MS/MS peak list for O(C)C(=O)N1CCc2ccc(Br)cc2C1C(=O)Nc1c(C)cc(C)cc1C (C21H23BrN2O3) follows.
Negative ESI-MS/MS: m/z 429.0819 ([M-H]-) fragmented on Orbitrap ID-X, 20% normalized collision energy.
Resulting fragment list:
397.0550	100	C20H18BrN2O2-
78.9182	87	Br-
235.9706	43	C10H7BrNO-
267.9969	25	C11H11BrNO2-
